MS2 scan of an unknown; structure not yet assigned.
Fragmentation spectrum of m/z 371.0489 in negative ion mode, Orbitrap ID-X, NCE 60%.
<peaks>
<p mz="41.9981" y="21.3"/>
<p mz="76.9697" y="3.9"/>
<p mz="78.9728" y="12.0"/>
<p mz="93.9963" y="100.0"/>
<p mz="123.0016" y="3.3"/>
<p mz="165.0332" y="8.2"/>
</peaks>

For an [M-H]- ion, the uncharged species has mass 371.0489 + 1.0073 = 372.0562 Da.
Elemental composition C13H16N4O5S2 (-0.1 ppm, RDBE 8), picked from 86 formulas within 5 ppm.
Working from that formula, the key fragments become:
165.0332 C4H9N2O3S-, loss of C9H6N2O2S
123.0016 C5H3N2S-, loss of C8H12N2O5S
93.9963 CH4NO2S-, loss of C12H11N3O3S
78.9728 HNO2S-, loss of C13H14N3O3S
76.9697 CHO2S-, loss of C12H14N4O3S
41.9981 CNO-, loss of C12H15N3O4S2; cyanate
Likely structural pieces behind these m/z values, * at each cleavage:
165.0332 *NCCC(=O)NS(C)(=O)=O
93.9963 *NS(C)(=O)=O
78.9728 *NS(*)(=O)=O
76.9697 *S(C)(=O)=O
The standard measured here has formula C13H16N4O5S2 and structure CS(=O)(=O)NC(=O)CCNC(=O)CCc1nc(-c2ccsc2)no1.
